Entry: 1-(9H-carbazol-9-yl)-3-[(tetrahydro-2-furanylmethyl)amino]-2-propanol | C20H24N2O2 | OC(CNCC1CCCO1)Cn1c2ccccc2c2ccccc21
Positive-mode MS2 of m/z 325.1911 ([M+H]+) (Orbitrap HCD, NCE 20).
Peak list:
85.0644	60	C5H9O+
158.1174	20	C8H16NO2+
169.1331	26
180.0806	118	C13H10N+
206.0962	41	C15H12N+
224.1067	24	C15H14NO+
325.1909	999	C20H25N2O2+
